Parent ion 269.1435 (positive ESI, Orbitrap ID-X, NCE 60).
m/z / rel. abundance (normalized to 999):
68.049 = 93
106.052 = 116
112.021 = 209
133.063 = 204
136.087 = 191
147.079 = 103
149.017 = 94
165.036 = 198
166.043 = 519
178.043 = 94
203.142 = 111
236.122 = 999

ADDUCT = [M+H]+
FORMULA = C12H20N4OS
SMILES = CC(C)CCNc1ncnc2c1S(=N)(=O)CCC2
